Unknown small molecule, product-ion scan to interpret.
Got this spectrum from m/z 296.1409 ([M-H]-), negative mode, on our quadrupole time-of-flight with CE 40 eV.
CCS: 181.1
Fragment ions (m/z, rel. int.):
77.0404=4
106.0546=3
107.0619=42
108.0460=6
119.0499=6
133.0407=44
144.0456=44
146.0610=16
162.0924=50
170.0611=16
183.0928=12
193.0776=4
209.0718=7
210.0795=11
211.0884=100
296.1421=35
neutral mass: 297.1477
precursor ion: C17H18N3O2-
fragments: 211.0884 C13H11N2O-, 162.0924 C10H12NO-, 144.0456 C9H6NO-
formula: C17H19N3O2
rdbe: 10
groups: amide, benzene ring, pyridine
smiles: CCCNC(=O)c1cccc(C(=O)Nc2ccnc(C)c2)c1
name: N1-(2-methylpyridin-4-yl)-N3-propylbenzene-1,3-dicarboxamide
